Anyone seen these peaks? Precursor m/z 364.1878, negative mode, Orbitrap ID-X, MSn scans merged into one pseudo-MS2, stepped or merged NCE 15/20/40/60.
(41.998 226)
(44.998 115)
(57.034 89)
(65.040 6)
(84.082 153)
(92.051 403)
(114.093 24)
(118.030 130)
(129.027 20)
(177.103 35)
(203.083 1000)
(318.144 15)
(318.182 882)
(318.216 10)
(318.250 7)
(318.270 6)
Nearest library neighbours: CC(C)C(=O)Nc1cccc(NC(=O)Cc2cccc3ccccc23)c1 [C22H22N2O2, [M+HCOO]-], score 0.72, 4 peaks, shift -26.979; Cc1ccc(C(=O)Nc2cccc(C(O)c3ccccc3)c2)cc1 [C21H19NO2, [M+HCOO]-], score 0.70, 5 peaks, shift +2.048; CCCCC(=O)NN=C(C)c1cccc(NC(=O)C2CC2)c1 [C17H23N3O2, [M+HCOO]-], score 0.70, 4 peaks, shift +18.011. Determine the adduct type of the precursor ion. [M+HCOO]-. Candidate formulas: C17H25N3O3 (0.0 ppm), C11H26N7O2P (+3.3 ppm), C14H26FN3O4 (-3.6 ppm); 8 CHNOPSFCl formulas within 5 ppm. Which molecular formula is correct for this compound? C17H25N3O3. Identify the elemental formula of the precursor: C18H26N3O5-. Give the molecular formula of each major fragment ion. 318.182 C17H24N3O3-; 203.083 C11H11N2O2-; 177.103 C10H13N2O-; 118.030 C7H4NO-; 92.051 C6H6N-; 84.082 C5H10N-; 57.034 C3H5O-; 41.998 CNO-. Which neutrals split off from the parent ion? CH2O2 (formic acid from the adduct) to 318.182. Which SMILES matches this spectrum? CCCNC(=O)c1cccc(NC(=O)N2CCOCC(C)C2)c1.
